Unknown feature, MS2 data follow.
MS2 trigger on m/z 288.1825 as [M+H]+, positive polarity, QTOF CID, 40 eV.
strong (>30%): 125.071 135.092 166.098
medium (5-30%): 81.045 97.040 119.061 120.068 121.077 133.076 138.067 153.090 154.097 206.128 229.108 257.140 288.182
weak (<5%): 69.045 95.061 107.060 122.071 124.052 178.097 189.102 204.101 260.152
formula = C15H21N5O
smiles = CCn1ccnc(N(C)CC2CCc3nccn3C2)c1=O
